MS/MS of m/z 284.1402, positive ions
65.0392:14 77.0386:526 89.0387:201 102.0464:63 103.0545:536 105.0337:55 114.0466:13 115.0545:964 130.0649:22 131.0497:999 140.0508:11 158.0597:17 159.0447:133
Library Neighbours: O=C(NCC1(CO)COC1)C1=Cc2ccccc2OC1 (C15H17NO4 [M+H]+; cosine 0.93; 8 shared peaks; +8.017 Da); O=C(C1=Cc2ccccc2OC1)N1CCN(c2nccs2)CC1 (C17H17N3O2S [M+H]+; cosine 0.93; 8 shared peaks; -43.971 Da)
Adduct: [M+H]+
Formula: C16H17N3O2
Fragments: 159.0447 C10H7O2+, 131.0497 C9H7O+, 115.0545 C9H7+, 105.0337 C7H5O+, 103.0545 C8H7+, 102.0464 C8H6+, 89.0387 C7H5+, 77.0386 C6H5+
Smiles: CC(Cn1cccn1)NC(=O)C1=Cc2ccccc2OC1
Name: N-[1-(1H-pyrazol-1-yl)propan-2-yl]-2H-chromene-3-carboxamide
Instrument: Bruker timsTOF Pro 2
Collision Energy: 60 eV
Ccs: 168.9
